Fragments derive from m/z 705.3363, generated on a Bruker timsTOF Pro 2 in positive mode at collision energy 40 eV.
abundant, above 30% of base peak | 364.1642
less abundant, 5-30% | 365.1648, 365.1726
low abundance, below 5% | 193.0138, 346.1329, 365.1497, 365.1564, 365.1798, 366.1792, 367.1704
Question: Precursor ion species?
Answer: [2M+Na]+
Question: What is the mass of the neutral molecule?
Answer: 341.1739
Question: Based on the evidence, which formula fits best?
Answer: C19H23N3O3
Question: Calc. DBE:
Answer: 10
